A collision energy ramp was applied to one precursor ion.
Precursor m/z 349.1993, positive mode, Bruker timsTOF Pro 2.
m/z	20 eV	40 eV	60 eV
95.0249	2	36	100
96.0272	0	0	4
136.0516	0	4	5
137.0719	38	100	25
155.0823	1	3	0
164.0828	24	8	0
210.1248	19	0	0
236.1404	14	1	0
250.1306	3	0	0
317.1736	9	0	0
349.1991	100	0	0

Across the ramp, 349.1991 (C16H25N6O3+) is the base peak at the low end and 95.0249 (C4H3N2O+) at the high end.
So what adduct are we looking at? [M+H]+
List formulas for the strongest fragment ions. 236.1404 C12H18N3O2+, 210.1248 C10H16N3O2+, 164.0828 C8H10N3O+, 137.0719 C7H9N2O+, 95.0249 C4H3N2O+
Empirical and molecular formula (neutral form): C16H24N6O3
Compound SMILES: CCn1c(C2CC(OC)CN2C(=O)c2cn(C(C)C)cn2)n[nH]c1=O
